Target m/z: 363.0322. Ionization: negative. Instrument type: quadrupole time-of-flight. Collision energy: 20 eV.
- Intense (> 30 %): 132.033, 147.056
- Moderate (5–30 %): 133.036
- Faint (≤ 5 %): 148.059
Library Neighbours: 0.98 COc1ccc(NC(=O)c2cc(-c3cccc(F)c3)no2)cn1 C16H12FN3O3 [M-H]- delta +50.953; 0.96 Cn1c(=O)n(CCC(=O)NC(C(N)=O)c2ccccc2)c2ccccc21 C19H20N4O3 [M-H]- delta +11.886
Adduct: [M-H]-
Candidate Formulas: C15H13ClN4O3S (-0.6 ppm), C19H10FN2O3P (-5.0 ppm), C13H4N10O4 (-6.1 ppm), C13H15ClF5O2P (-6.5 ppm), C11H17N4O4PS2 (-9.4 ppm); 167 CHNOPSFCl formulas within 10 ppm
Formula: C15H13ClN4O3S
Smiles: COc1ccc(-n2nnnc2S(=O)(=O)Cc2ccccc2Cl)cc1
